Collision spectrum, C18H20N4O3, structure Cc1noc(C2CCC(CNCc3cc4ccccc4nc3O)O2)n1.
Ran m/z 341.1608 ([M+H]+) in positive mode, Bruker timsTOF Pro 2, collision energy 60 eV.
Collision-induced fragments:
77.039 (37)  103.055 (183)  115.055 (98)  128.050 (98)  130.065 (1000)
156.045 (31)  158.061 (324)
Collision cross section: 177.6
